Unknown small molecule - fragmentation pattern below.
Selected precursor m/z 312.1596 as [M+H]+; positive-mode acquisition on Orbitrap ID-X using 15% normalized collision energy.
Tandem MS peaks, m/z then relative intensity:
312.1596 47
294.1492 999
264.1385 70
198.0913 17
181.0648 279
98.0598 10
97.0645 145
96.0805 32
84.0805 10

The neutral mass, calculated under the [M+H]+ assumption, is 312.1596 - 1.0073 = 311.1523 Da.
The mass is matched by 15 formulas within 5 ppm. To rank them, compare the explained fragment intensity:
C10H23FN5O3P +0.2 ppm, 100%
C19H21NO3 +0.6 ppm, 100%
C9H19F2N7O3 +1.9 ppm, 100%
Tie-break: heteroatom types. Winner C19H21NO3 (+0.6 ppm, RDBE 10); runner-up C9H19F2N7O3 needs more element kinds.
Top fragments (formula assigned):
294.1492 C19H20NO2+, loss of water (H2O)
264.1385 C18H18NO+, loss of CH4O2
181.0648 C13H9O+, loss of C6H13NO2
97.0645 C6H9O+, loss of C13H13NO2
96.0805 C6H10N+, loss of C13H12O3
Cleaved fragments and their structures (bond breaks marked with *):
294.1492 *C1(CNC(=O)c2ccc(-c3ccccc3)cc2)CCOCC1
181.0648 *C(=O)c1ccc(-c2ccccc2)cc1
97.0645 *CC1(*)CCOCC1
Result: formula C19H21NO3, SMILES O1CCC(O)(CNC(=O)c2ccc(-c3ccccc3)cc2)CC1
